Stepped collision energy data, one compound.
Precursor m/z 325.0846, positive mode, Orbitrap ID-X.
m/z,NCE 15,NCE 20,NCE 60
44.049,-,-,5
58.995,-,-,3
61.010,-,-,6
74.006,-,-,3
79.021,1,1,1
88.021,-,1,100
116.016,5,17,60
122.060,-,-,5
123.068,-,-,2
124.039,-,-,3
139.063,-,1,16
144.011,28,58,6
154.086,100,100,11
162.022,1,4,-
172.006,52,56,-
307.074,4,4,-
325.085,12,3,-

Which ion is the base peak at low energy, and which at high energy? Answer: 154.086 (C8H12NO2+) and 88.021 (C3H6NS+), respectively.
{"adduct": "[M+H]+", "fragments": "172.006 C6H6NO3S+, 154.086 C8H12NO2+, 144.011 C5H6NO2S+, 139.063 C7H9NO2+, 116.016 C4H6NOS+, 88.021 C3H6NS+", "formula": "C14H16N2O5S", "smiles": "COc1ccc(NC(=O)CN2C(=O)CSCC2=O)c(OC)c1"}
